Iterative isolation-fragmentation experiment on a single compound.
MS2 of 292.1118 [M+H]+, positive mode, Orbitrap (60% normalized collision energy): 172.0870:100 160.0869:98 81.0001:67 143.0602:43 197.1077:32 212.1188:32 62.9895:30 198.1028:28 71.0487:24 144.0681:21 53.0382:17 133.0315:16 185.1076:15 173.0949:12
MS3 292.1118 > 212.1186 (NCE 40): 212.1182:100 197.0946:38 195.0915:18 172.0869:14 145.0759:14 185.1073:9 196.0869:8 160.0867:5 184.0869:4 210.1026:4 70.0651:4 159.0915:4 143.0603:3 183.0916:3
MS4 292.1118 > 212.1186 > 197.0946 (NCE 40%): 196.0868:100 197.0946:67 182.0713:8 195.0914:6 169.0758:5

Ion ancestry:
C14H18N3O2S+ -(CH4O2S)-> C13H14N3+ -(CH3)-> C12H11N3+
{"formula": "C14H17N3O2S", "smiles": "CS(=O)(=O)C1(CNc2ncnc3ccc(C)cc23)CC1"}
